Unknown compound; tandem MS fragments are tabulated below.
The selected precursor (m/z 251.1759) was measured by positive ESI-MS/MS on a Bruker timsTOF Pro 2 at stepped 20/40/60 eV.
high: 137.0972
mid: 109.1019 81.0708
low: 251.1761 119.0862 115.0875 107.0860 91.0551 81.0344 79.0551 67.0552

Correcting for [M+H]+, the parent compound comes out at 251.1759 - 1.0073 = 250.1686 Da.
7 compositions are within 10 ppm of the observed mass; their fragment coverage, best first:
C14H22N2O2 +2.0 ppm, 100%
C7H19FN8O +8.1 ppm, 82%
C7H22N8S -0.8 ppm, 7%
Unlike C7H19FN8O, C14H22N2O2 can explain m/z 109.1019, namely as C8H13+.
Formula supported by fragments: C14H22N2O2, +2.0 ppm, RDBE 5.
My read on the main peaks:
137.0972 C9H13O+, loss of C5H10N2O
109.1019 C8H13+, loss of C6H10N2O2
81.0708 C6H9+, loss of C8H14N2O2
81.0344 C5H5O+, loss of C9H18N2O
67.0552 C5H7+, loss of C9H16N2O2
Observed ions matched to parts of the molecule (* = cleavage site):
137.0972 *C(=O)C1=CCC(C)(C)CC1
109.1019 *C1=CCC(C)(C)CC1
Conclusion: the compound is C1(C)(C)CC=C(C(=O)N(C)C2CCNC2=O)CC1, formula C14H22N2O2.
